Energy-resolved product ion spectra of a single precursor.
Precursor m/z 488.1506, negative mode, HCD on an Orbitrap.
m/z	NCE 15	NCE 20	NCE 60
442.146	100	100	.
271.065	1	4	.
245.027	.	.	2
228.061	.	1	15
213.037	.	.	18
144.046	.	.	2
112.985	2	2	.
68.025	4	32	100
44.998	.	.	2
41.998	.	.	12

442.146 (C23H20N7OS-) rules the low-energy spectrum, and 68.025 (C2H2N3-) rules the high-energy one.
Adduct: [M+HCOO]-
Fragments: 442.146 C23H20N7OS-, 228.061 C12H10N3S-, 68.025 C2H2N3-, 41.998 CNO-
Formula: C23H21N7OS
Smiles: Cc1nn(C)c2nc(-c3cccs3)cc(C(=O)NCc3ccccc3Cn3cncn3)c12
